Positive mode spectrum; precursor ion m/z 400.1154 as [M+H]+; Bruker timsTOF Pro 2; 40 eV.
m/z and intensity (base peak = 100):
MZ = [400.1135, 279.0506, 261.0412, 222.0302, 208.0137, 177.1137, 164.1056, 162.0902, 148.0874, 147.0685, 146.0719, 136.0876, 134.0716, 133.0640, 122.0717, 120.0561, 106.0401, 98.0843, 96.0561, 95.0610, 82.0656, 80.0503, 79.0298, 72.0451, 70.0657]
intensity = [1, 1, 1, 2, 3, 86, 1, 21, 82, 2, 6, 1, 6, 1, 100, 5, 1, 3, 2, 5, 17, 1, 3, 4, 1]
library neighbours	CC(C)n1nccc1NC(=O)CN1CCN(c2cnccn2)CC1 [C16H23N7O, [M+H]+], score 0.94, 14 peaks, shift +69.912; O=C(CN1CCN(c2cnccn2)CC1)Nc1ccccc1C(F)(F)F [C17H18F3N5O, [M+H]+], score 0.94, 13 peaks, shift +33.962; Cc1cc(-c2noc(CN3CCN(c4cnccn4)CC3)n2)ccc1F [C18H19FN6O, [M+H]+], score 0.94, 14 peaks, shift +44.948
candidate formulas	C17H17ClF3N5O (+1.9 ppm), C15H23ClFNO8 (-3.8 ppm), C20H15F6NO (+5.9 ppm), C18H20F3N3S2 (+7.6 ppm); 168 CHNOPSFCl formulas within 10 ppm
formula	C17H17ClF3N5O
fragments	177.1137 C9H13N4+, 148.0874 C8H10N3+, 122.0717 C6H8N3+
smiles	O=C(CN1CCN(c2cnccn2)CC1)Nc1ccc(Cl)c(C(F)(F)F)c1
